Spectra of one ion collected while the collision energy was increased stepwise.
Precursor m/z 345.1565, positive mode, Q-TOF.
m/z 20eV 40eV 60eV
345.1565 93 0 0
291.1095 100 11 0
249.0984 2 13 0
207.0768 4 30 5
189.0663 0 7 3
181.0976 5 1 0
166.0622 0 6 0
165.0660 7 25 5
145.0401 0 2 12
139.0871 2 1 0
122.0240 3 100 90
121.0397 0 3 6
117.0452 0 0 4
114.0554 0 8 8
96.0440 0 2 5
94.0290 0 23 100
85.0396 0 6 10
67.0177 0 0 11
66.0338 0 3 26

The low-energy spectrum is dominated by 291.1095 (C13H15N4O4+), the high-energy spectrum by 94.0290 (C5H4NO+).
Determine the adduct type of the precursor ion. [M+H]+
Major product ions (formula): 291.1095 C13H15N4O4+; 249.0984 C11H13N4O3+; 207.0768 C10H11N2O3+; 165.0660 C8H9N2O2+; 145.0401 C8H5N2O+; 122.0240 C6H4NO2+; 94.0290 C5H4NO+; 85.0396 C3H5N2O+
Top-ranked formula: C17H20N4O4
Can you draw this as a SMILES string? Cc1nnc(C2CN(C(=O)c3ccnc(OC4CCC4)c3)CCO2)o1
What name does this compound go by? 4-(2-cyclobutoxypyridine-4-carbonyl)-2-(5-methyl-1,3,4-oxadiazol-2-yl)morpholine
